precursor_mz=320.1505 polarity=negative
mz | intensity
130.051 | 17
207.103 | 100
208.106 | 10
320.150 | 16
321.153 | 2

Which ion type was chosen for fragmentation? [M-H]-
Formula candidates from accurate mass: C17H23NO5 (+0.5 ppm), C12H23F4NO4 (+4.5 ppm), C8H22F3N7OS (+6.0 ppm), C15H22F3NO3 (+8.1 ppm), C13H24F5NS (+8.8 ppm); 26 CHNOPSFCl formulas within 10 ppm
Formula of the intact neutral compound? C17H23NO5
Best-matching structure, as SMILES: C1OCCN(C(=O)CC(C)Cc2ccccc2OC)C1C(=O)O
MS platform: Bruker timsTOF Pro 2
Collision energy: 20 eV
CCS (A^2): 175.3
